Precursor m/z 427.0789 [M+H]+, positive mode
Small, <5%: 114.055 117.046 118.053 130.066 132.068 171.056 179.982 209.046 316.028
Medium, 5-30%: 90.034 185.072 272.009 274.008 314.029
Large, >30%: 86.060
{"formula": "C18H14ClF3N4O3", "fragments": "314.029 C16H7ClF2N3+; 118.053 C7H6N2+; 86.060 C4H8NO+", "rdbe": "12", "smiles": "NC(=O)CCCc1nc(-c2ccc(Oc3ncc(C(F)(F)F)cc3Cl)cc2)no1", "name": "4-[3-(4-{[3-chloro-5-(trifluoromethyl)pyridin-2-yl]oxy}phenyl)-1,2,4-oxadiazol-5-yl]butanamide", "instrument": "Bruker timsTOF Pro 2", "collision_energy": "60 eV", "ccs": "204.4"}
